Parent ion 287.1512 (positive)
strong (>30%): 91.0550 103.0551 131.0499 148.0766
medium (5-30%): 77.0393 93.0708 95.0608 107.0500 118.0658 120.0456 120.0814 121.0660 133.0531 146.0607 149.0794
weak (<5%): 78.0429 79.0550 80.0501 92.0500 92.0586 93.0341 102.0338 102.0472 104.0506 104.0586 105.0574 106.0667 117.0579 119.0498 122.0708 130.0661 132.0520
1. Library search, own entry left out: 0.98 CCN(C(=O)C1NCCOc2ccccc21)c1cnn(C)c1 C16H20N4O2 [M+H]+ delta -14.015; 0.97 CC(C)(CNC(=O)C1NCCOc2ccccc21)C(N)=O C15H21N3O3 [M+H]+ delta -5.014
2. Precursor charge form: [M+H]+
3. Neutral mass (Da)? 286.1430
4. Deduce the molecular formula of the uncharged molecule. C15H18N4O2
5. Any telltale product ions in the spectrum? 91.0550 = benzyl/tropylium; 77.0393 = phenyl
6. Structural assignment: Cc1c(NC(=O)C2NCCOc3ccccc32)cnn1C
7. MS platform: Bruker timsTOF Pro 2
8. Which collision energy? 60 eV
9. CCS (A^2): 170.7
